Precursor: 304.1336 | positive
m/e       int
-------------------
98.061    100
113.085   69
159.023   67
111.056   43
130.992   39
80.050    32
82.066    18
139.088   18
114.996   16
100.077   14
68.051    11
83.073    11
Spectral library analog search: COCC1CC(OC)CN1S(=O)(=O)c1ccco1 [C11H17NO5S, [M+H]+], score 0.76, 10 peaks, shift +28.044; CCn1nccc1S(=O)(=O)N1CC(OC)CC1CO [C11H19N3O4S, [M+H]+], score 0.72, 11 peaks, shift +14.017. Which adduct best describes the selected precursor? [M+H]+. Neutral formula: C12H21N3O4S. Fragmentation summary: 159.023 C5H7N2O2S+, 130.992 C3H3N2O2S+, 114.996 C3H3N2OS+, 113.085 C6H11NO+, 100.077 C5H10NO+, 98.061 C5H8NO+, 82.066 C5H8N+, 80.050 C5H6N+. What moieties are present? methoxy; sulfonamide; pyrrolidine; pyrazole. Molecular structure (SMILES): CCn1nccc1S(=O)(=O)N1CC(OC)CC1COC. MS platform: Bruker timsTOF Pro 2. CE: 40 eV. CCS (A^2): 163.5.
